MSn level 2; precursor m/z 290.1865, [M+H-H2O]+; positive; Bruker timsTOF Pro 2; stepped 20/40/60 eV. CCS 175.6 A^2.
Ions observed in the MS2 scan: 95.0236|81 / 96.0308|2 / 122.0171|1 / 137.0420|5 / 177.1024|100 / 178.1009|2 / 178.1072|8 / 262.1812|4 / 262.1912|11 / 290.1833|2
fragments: 262.1912 C15H24N3O+; 177.1024 C10H13N2O+; 95.0236 C4H3N2O+
formula: C16H25N3O3
rdbe: 6
smiles: CC(C)(C)C(NC(=O)c1cnn(C2CCCCC2)c1)C(=O)O
name: 2-[(1-cyclohexyl-1H-pyrazol-4-yl)formamido]-3,3-dimethylbutanoic acid
